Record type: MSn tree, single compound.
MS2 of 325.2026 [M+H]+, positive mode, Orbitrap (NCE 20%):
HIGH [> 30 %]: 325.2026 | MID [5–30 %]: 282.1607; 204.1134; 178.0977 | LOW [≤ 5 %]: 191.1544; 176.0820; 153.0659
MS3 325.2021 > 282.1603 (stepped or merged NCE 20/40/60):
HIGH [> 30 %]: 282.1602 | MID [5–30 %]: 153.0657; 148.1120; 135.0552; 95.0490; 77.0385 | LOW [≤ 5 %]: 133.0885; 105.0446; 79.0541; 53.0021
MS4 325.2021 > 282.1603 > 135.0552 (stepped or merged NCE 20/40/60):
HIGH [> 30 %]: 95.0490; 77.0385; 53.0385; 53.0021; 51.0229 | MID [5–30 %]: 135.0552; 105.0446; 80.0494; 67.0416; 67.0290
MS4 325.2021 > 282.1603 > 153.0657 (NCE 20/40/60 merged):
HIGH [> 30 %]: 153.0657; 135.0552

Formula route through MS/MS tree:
C19H25N4O+ -(C2H5N)-> C17H20N3O+ -(C10H13N)-> C7H7N2O+
Q: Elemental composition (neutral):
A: C19H24N4O
Q: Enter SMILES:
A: Cc1cccc(N2CCN(C(=O)c3cc(C4CC4)[nH]n3)CC2)c1C
Q: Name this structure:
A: 1-(3-CYCLOPROPYL-1H-PYRAZOLE-5-CARBONYL)-4-(2,3-DIMETHYLPHENYL)PIPERAZINE
